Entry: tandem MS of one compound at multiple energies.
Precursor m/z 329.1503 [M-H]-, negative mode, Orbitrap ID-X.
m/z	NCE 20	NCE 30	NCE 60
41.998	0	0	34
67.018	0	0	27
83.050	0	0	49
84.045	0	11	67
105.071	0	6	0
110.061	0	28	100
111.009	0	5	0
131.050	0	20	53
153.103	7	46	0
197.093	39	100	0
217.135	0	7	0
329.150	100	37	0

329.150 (C18H21N2O4-) dominates at low energy and 110.061 (C6H8NO-) at high energy.
1. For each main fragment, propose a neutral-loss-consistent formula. 197.093 C9H13N2O3-; 153.103 C8H13N2O-; 110.061 C6H8NO-; 84.045 C4H6NO-; 83.050 C5H7O-; 67.018 C4H3O-; 41.998 CNO-
2. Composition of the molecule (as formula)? C18H22N2O4
3. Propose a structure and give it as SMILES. Cc1ccc(CC(=O)N2CCN(C(=O)C3CC3C(=O)O)CC2)cc1
